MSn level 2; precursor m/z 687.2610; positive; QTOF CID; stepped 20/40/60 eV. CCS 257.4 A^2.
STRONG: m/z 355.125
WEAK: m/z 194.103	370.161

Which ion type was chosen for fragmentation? [2M+Na]+. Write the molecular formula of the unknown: C15H19F3N2O3. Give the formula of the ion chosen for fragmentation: C30H38F6N4NaO6+. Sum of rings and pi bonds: 6.
